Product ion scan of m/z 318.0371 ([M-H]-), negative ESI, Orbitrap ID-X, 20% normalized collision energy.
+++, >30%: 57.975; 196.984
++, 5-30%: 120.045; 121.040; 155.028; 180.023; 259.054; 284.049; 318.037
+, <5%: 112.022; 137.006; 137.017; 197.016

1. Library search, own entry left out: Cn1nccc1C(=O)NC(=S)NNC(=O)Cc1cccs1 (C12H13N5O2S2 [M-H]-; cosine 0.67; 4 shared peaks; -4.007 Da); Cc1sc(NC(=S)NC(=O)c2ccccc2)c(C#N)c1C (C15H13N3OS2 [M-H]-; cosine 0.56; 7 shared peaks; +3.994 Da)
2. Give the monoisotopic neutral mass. 319.0449
3. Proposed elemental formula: C14H13N3O2S2
4. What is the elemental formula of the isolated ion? C14H12N3O2S2-
5. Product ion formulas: 196.984 C7H5N2OS2-, 155.028 C6H7N2OS-, 57.975 CNS-
6. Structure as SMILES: Cc1cc(C(N)=O)c(NC(=S)NC(=O)c2ccccc2)s1
